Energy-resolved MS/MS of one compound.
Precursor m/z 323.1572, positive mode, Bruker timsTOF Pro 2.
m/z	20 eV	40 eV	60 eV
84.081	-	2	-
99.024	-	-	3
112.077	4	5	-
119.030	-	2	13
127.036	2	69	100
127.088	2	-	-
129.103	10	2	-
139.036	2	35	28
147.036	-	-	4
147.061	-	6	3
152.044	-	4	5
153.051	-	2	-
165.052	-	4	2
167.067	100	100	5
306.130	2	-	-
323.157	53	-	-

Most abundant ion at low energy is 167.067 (C10H9F2+); at high energy it is 127.036 (C7H5F2+).
Adduct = [M+H]+
Formula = C17H20F2N2O2
Smiles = CC1CN(C(=O)C2(c3ccc(F)cc3F)CCC2)CC1C(N)=O
Name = (3S,4S)-1-[1-(2,4-difluorophenyl)cyclobutanecarbonyl]-4-methylpyrrolidine-3-carboxamide
